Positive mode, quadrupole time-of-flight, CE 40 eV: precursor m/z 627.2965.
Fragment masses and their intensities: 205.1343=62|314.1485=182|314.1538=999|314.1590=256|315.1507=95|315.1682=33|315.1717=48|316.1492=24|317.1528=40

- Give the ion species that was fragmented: [2M+H]+
- Elemental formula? C14H23N3O3S
- Annotate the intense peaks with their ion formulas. 205.1343 C12H17N2O+
- Structure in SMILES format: c1c(CN2CCCC(NS(=O)(=O)CC)C2)ccn(C)c1=O
